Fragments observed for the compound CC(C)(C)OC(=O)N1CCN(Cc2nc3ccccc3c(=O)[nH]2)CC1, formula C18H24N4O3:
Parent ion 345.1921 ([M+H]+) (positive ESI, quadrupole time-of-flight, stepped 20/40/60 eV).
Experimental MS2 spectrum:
70.065 0.08 C4H8N+
84.068 0.03 C4H8N2+
99.092 0.63 C5H11N2+
143.082 0.23 C6H11N2O2+
245.140 1.00 C13H17N4O+
289.129 0.05 C14H17N4O3+
